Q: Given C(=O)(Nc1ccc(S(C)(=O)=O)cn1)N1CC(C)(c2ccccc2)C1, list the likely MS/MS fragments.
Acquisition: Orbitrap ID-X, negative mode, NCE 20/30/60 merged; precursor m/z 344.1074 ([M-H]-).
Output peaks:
344.107=100
41.998=50
226.029=49
171.023=3
